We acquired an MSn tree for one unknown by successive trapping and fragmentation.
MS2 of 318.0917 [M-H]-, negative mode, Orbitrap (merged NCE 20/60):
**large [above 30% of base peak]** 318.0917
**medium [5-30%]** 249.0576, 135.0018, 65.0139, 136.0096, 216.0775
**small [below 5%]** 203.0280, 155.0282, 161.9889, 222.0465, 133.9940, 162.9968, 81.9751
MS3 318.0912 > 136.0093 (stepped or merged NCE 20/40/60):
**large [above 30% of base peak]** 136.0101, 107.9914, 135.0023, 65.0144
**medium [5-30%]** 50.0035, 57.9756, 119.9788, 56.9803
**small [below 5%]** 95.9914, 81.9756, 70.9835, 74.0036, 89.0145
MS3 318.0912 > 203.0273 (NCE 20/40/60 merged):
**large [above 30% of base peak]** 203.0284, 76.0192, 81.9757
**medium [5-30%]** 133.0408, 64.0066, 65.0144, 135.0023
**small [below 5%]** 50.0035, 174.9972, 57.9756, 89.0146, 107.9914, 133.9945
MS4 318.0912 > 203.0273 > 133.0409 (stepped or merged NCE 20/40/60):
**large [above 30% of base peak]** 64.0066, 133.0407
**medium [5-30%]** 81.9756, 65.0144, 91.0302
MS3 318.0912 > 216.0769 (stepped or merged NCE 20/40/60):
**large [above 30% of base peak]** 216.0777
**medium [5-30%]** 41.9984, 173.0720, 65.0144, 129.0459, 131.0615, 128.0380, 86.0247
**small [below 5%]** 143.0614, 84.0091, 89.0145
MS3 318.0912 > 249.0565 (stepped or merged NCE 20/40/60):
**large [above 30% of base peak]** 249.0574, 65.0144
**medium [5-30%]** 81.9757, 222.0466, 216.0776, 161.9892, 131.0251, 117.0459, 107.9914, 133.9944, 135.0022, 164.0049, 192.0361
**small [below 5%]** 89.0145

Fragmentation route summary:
C15H16N3O3S- -(C9H12NO3)-> C6H4N2S-
C15H16N3O3S- -(C5H9NO2)-> C10H7N2OS-
C15H16N3O3S- -(C4H5O)-> C11H11N3O2S-
What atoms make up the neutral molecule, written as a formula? C15H17N3O3S. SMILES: Cc1c(C(=O)N2CCOCC2)sc(NC(=O)C2CC2)c1C#N.
